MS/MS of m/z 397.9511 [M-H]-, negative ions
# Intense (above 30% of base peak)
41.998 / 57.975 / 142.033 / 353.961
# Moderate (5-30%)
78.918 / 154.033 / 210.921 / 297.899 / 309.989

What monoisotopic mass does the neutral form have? 398.9598
Anyone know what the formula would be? C15H14BrNO3S2
Parent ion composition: C15H13BrNO3S2-
Identify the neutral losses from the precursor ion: CO2 (carbon dioxide) to 353.961
Detected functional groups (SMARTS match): carboxylic acid; lactam; thioether; benzene ring; aryl bromide
Give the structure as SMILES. CC(C)C(C(=O)O)N1C(=O)C(=Cc2ccc(Br)cc2)SC1=S
Name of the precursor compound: BH3I-1
MS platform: Orbitrap ID-X, MSn scans merged into one pseudo-MS2
Collision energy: NCE 15/20/40/60 merged
